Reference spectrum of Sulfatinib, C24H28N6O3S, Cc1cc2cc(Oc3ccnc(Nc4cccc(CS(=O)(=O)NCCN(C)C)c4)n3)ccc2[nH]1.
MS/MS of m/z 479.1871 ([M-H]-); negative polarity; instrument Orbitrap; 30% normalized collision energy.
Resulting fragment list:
MAJOR (>30%):
63.9619, 327.1237
MODERATE (5-30%):
64.9696, 91.9806, 94.9804, 117.0455, 151.0538, 158.0602, 325.1079, 326.1165, 341.1040
